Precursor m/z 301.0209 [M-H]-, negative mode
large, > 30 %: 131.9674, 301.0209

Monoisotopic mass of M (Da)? 302.0281. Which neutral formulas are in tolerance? C15H11ClN2OS (+0.4 ppm), C14H11N2O2PS (+1.0 ppm), C13H7FN4O2S (+2.7 ppm), C10H6ClF3N6 (-4.2 ppm), C11H9F2N2O4P (+4.6 ppm); 32 CHNOPSFCl formulas within 5 ppm. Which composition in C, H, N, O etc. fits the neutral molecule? C15H11ClN2OS. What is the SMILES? Cc1nc(Cl)sc1C(=O)Nc1ccc2ccccc2c1. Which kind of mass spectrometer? Orbitrap ID-X. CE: NCE 20%.
